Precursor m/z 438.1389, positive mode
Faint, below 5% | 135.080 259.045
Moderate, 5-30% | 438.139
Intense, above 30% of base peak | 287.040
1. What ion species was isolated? [M+H]+
2. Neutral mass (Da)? 437.1322
3. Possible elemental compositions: C12H24ClF3N7O3P (-0.6 ppm), C19H18F3N5O4 (+1.2 ppm), C22H20FN5O2S (-1.3 ppm), C13H20FN7O9 (+2.2 ppm), C14H19ClF3N9O2 (+3.2 ppm); 111 CHNOPSFCl formulas within 5 ppm
4. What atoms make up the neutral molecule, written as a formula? C22H20FN5O2S
5. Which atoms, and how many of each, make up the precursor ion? C22H21FN5O2S+
6. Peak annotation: 287.040 C13H8FN4OS+
7. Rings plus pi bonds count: 15
8. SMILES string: COc1ccccc1CCNC(=O)CSc1nnc2ccc(-c3ccc(F)cc3)nn12
9. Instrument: Orbitrap ID-X
10. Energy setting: 20% (normalized)
